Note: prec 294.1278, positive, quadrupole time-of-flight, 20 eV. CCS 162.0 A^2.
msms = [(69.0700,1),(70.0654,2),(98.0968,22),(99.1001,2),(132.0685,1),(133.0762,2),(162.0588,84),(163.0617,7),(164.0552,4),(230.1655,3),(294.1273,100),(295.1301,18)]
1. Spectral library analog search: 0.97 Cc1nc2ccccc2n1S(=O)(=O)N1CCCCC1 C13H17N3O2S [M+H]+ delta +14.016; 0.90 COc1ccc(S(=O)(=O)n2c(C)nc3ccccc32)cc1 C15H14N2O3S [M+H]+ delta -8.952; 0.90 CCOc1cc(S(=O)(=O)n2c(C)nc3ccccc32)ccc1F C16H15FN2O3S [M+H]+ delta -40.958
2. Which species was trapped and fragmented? [M+H]+
3. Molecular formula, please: C14H19N3O2S
4. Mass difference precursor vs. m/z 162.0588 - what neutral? C8H8N2
5. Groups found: sulfonamide; benzene ring; imidazole
6. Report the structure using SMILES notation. Cc1nc2ccccc2n1S(=O)(=O)N1CCCCCC1
